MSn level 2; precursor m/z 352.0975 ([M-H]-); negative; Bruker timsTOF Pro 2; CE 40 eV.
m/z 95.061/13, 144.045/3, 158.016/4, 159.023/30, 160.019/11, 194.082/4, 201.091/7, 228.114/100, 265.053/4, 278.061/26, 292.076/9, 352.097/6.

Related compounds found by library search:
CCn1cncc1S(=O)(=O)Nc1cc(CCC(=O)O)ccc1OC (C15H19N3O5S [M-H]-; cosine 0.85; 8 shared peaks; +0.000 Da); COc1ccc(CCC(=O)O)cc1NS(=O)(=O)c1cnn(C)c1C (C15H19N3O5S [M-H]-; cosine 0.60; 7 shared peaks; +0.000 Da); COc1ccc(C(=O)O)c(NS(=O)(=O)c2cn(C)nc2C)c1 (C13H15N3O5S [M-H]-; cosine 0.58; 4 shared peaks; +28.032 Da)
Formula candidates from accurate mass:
C13H13F2N7O3 (0.0 ppm), C15H19N3O5S (+0.7 ppm), C14H24ClNO5S (-4.5 ppm), C17H17F2NO5 (-7.7 ppm), C13H13F6N5 (-7.8 ppm); 92 CHNOPSFCl formulas within 10 ppm
Anyone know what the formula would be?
C15H19N3O5S
Formula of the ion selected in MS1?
C15H18N3O5S-
Ring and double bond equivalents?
8
Structure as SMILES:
COc1ccc(CCC(=O)O)cc1NS(=O)(=O)c1cnc(C)n1C
